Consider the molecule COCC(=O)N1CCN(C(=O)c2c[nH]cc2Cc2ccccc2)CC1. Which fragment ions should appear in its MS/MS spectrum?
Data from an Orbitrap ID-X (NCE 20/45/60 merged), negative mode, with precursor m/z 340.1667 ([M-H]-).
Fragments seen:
LOW (up to 5%): 89.024	182.060
MID (5 to 30%): 88.040	157.098	156.081	41.998
HIGH (over 30%): 340.167
